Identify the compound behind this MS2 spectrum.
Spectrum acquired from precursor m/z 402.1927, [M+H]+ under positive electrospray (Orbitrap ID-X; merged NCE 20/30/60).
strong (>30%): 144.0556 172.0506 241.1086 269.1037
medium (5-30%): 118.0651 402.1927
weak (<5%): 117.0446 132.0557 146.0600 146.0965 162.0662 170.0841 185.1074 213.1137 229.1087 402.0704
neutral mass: 401.1852
precursor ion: C23H24N5O2+
fragments: 269.1037 C14H13N4O2+, 241.1086 C13H13N4O+, 118.0651 C8H8N+
formula: C23H23N5O2
rdbe: 15
groups: amide; benzene ring
smiles: CCCc1nnc2c(=O)n(CC(=O)N3CCCc4ccccc43)c3ccccc3n12
